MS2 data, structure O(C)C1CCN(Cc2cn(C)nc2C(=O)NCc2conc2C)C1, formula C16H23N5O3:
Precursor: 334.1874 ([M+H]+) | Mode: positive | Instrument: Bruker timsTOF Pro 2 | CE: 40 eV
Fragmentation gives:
(68.0496,5) C4H6N+, (80.0496,4) C5H6N+, (95.0608,3) C5H7N2+, (96.0446,10) C5H6NO+, (107.0608,10) C6H7N2+
(110.0715,3) C5H8N3+, (123.0558,18) C6H7N2O+, (135.0558,21) C7H7N2O+, (138.0669,100) C6H8N3O+, (148.0873,2) C8H10N3+
(163.0508,20), (176.0824,18) C9H10N3O+, (204.0775,43) C10H10N3O2+, (233.1036,6) C11H13N4O2+
CCS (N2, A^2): 183.2
